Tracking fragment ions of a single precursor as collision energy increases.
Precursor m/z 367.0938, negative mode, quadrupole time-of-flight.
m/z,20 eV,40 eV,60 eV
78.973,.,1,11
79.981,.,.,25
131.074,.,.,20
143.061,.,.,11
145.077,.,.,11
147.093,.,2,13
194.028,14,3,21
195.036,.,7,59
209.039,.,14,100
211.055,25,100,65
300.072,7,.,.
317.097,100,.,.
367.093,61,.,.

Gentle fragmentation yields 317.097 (C16H17N2O3S-) as the main ion, while stronger fragmentation makes 209.039 (C9H9N2O2S-) the main ion.
adduct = [M-H]-
formula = C17H18F2N2O3S
smiles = NS(=O)(=O)c1ccc2c(c1)N(Cc1ccccc1OC(F)F)CCC2
name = 1-{[2-(difluoromethoxy)phenyl]methyl}-1,2,3,4-tetrahydroquinoline-7-sulfonamide
